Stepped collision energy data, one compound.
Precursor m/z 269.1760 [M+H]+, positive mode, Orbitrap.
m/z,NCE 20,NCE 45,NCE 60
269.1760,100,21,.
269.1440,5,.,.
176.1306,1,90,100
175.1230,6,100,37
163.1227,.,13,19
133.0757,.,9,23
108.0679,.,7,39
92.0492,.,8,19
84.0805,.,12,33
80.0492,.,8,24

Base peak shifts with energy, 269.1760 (C16H21N4+) first, then 176.1306 (C11H16N2+) at the top of the ramp.
{"formula": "C16H20N4", "smiles": "C1CCCCN1c1cc(CNc2ccccn2)ccn1"}
